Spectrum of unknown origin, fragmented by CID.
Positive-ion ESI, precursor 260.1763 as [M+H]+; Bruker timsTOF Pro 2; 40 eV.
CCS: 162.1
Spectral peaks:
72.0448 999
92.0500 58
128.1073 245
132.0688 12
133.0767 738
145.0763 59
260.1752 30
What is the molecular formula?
C15H21N3O
SMILES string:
CCC(C)NC(=O)CCn1c(C)nc2ccccc21
So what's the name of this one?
N-(butan-2-yl)-3-(2-methyl-1H-1,3-benzodiazol-1-yl)propanamide
